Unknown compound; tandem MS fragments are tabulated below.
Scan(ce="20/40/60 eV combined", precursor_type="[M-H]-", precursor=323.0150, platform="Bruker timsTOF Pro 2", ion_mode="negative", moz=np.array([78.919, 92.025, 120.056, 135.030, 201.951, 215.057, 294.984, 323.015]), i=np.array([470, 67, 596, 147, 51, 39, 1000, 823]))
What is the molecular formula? C12H13BrN4O2
Inferred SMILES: Cc1cc(Br)oc1C(=O)NC1(c2nnc[nH]2)CCC1
